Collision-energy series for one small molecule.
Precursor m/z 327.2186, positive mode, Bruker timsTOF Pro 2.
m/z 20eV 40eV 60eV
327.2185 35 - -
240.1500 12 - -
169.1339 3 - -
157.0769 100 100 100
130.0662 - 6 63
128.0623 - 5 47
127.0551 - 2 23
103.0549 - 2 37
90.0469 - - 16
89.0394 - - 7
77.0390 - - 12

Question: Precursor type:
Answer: [M+H]+
Question: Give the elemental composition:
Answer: C19H26N4O
Question: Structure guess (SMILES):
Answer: CC1C(N2CCOCC2)CCN1Cc1ccc(-n2cccn2)cc1
